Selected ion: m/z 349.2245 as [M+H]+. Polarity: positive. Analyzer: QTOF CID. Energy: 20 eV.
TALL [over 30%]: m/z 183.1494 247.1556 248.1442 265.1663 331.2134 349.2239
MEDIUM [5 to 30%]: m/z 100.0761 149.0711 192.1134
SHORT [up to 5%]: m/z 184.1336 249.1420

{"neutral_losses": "H2O (water) to 331.2134", "formula": "C18H28N4O3", "smiles": "CCCCC(=O)NCC1COCCN1C(=O)c1cc(C2CC2)n(C)n1"}
